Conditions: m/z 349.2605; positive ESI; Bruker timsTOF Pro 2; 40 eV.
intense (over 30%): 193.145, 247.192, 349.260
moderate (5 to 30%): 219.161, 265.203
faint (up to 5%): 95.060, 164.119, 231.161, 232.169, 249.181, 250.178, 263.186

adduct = [M+H]+
formula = C19H32N4O2
smiles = CC(C)c1cc(N2CCC(OC3CCOCC3)CC2)nc(N(C)C)n1
